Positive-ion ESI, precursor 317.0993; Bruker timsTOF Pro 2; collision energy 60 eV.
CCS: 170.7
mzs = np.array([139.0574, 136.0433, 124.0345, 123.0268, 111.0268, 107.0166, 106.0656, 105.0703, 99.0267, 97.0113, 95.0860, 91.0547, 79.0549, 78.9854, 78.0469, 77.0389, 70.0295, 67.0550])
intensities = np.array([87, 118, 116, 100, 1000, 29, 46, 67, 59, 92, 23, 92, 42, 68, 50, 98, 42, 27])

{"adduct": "[M+H]+", "formula": "C13H20N2O3S2", "smiles": "Cc1ccc(CC(C)NC(=O)N2CCS(=O)(=O)CC2)s1"}
